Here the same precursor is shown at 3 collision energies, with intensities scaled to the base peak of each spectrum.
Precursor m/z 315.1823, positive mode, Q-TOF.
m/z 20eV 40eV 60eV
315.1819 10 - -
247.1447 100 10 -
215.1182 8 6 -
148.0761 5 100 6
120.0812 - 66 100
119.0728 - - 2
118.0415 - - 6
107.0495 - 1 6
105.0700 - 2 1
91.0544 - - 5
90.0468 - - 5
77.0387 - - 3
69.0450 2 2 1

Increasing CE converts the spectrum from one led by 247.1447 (C14H19N2O2+) to one led by 120.0812 (C8H10N+).
adduct	[M+H]+
fragments	247.1447 C14H19N2O2+, 148.0761 C9H10NO+, 120.0812 C8H10N+
formula	C17H22N4O2
smiles	CNC(=O)c1ccc(CN2CC(OC)CC2c2ncc[nH]2)cc1
